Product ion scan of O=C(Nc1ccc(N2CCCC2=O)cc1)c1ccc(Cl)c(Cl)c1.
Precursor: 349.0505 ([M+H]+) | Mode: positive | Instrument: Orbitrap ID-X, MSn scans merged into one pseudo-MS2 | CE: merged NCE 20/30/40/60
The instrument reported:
69.033 | 4.5 = C4H5O+; 74.015 | 7.5 = C6H2+; 86.963 | 5.6; 104.049 | 2.1 = C7H6N+; 108.984 | 27.0 = C6H2Cl+; 144.960 | 3.3 = C6H3Cl2+; 160.075 | 4.6 = C10H10NO+; 162.971 | 4.0; 172.955 | 83.5 = C7H3Cl2O+; 172.967 | 24.9; 175.086 | 6.9 = C10H11N2O+; 331.039 | 7.4 = C17H13Cl2N2O+; 349.050 | 100.0 = C17H15Cl2N2O2+
